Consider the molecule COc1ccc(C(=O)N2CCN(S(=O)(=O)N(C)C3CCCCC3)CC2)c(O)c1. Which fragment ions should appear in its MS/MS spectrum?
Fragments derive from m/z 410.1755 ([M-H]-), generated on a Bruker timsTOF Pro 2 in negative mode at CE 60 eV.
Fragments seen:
63.963 14 O2S-
78.974 33 HNO2S-
91.019 29 C6H3O-
108.022 53
109.008 17
122.038 26
135.009 100 C7H3O3-
136.016 62
162.020 27 C8H4NO3-
177.043 42 C9H7NO3-
191.087 23
192.066 27 C10H10NO3-
